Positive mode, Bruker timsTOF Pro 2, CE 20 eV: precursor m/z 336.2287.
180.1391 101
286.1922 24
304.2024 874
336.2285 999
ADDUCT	[M+H]+
CANDIDATE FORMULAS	C18H29N3O3 (+1.6 ppm), C16H34NO4P (-3.3 ppm), C12H30N7O2P (+4.7 ppm), C13H27F2N7O (-9.2 ppm); 16 CHNOPSFCl formulas within 10 ppm
FORMULA	C18H29N3O3
NEUTRAL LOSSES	CH4O (methanol) to 304.2024
SMILES	COC1(CN2CCCC(O)(Cc3nc(C4CC4)no3)C2)CCCC1
NAME	3-[(3-cyclopropyl-1,2,4-oxadiazol-5-yl)methyl]-1-[(1-methoxycyclopentyl)methyl]piperidin-3-ol
